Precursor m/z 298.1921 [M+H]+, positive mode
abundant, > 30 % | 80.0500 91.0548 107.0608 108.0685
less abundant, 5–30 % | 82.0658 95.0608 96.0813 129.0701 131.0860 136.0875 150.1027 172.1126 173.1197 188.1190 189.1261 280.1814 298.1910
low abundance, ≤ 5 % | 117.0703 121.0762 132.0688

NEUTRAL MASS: 297.1841
CANDIDATE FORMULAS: C15H24FN3O2 (-1.5 ppm), C18H23N3O (+2.4 ppm), C12H25F2N3O3 (-5.3 ppm), C14H29ClFNO2 (-7.6 ppm); 15 CHNOPSFCl formulas within 10 ppm
FORMULA: C18H23N3O
FRAGMENTS: 108.0685 C6H8N2+; 107.0608 C6H7N2+; 91.0548 C7H7+
GROUPS: alcohol, tertiary amine, benzene ring, pyridine, piperidine
SMILES: c1cc(CN2CCCC(CO)(c3ccccc3)C2)cc(N)n1
INSTRUMENT: Bruker timsTOF Pro 2
COLLISION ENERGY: 40 eV
CCS: 171.2
